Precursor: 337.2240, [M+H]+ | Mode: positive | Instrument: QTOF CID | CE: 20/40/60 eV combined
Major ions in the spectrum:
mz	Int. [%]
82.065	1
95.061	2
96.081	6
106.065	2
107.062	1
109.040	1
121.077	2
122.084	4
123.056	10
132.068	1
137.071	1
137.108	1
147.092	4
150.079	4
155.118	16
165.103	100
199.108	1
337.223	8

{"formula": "C17H28N4O3", "smiles": "CNC(=O)CC1(O)CCCN(C(=O)c2cn(C)nc2C(C)(C)C)C1"}
